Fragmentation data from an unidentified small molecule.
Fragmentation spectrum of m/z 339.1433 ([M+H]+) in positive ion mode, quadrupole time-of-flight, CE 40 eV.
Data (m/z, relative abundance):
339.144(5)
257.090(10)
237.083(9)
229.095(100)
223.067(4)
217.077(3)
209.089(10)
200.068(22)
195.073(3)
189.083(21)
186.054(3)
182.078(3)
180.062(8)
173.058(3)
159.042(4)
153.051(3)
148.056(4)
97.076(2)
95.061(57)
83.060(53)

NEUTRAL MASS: 338.1354
FORMULA: C16H17F3N4O
RDBE: 9
SMILES: Cn1cncc1CN1CCNC(=O)C1c1ccccc1C(F)(F)F
